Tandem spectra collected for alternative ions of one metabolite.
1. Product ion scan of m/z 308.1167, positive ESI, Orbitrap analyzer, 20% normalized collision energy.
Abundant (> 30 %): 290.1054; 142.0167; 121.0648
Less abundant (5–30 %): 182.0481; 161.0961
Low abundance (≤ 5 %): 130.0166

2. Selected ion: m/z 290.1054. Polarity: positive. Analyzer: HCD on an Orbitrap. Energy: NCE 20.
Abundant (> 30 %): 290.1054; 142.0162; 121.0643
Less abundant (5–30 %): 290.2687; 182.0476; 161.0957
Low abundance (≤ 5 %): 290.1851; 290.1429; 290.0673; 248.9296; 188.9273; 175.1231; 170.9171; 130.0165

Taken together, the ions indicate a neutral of 307.1094 from 308.1167 as [M+H]+; 307.1087 from 290.1054 as [M+H-H2O]+.
Give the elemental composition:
C15H18ClN3O2
Peak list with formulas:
from the [M+H]+ precursor, 290.1054 C15H17ClN3O+, 182.0481 C8H9ClN3+, 161.0961 C11H13O+, 142.0167 C5H5ClN3+, 121.0648 C8H9O+
Report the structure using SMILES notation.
c1(Cl)cnc(NCC(C)(O)Cc2ccc(OC)cc2)nc1
